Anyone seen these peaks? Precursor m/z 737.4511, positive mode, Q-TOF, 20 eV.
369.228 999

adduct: [2M+H]+
neutral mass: 368.2212
formula: C21H28N4O2
fragments: 369.228 C21H29N4O2+
rdbe: 10
